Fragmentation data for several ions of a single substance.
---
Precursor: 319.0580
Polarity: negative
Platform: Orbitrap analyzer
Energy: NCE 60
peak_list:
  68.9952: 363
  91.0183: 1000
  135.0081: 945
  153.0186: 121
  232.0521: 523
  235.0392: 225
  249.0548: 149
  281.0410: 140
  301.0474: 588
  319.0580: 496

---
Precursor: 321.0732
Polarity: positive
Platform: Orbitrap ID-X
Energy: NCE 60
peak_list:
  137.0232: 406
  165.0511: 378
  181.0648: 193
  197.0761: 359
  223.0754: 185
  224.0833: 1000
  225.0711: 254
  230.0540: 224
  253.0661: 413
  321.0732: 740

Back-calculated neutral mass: 320.0653 from 319.0580 as [M-H]-, 320.0659 from 321.0732 as [M+H]+.
FORMULA: C17H11F3O3
FRAGMENTS: from the [M+H]+ precursor, 253.0661 C16H10FO2+, 224.0833 C15H12O2+, 223.0754 C15H11O2+
SMILES: c1(-c2c(C(F)(F)F)oc3cc(O)ccc3c2=O)ccccc1C
NAME: 7-hydroxy-3-(2-methylphenyl)-2-(trifluoromethyl)-4H-chromen-4-one
